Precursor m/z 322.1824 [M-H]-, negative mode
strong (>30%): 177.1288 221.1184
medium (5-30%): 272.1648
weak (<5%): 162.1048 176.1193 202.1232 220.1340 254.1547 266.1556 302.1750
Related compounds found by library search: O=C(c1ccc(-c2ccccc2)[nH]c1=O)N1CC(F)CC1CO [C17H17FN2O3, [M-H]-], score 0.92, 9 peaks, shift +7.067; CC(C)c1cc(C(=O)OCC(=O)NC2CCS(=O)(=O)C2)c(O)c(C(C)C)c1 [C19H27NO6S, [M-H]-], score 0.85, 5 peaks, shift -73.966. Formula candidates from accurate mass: C18H26FNO3 (0.0 ppm), C16H28F3NS (+0.7 ppm), C11H23F2N7O2 (+4.8 ppm); 20 CHNOPSFCl formulas within 10 ppm. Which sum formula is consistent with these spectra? C18H26FNO3. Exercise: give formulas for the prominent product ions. 272.1648 C17H22NO2-; 177.1288 C12H17O-. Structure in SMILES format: CC(C)c1cc(C(=O)N2CC(F)CC2CO)c(O)c(C(C)C)c1. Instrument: Bruker timsTOF Pro 2. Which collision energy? 40 eV. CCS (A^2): 194.0.
